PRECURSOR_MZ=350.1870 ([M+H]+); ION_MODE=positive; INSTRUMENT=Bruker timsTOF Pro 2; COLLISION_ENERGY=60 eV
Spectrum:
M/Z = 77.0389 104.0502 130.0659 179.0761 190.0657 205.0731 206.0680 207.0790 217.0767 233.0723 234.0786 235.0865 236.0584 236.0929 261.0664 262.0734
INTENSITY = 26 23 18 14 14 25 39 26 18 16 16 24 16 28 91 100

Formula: C21H23N3O2
Smiles: CCC(C)NC(=O)c1cn(-c2ccccc2)nc1-c1ccccc1OC
